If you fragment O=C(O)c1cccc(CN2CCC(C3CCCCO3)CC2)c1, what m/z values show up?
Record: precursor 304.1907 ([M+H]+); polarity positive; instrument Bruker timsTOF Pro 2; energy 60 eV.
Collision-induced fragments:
m/e = 77.0397,79.0555,89.0394,91.0551,107.0501,117.0343,135.0448
Relative = 27,11,8,8,20,4,100
annotation = C6H5+,C6H7+,C7H5+,C7H7+,C7H7O+,C8H5O+,C8H7O2+
CCS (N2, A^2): 169.2
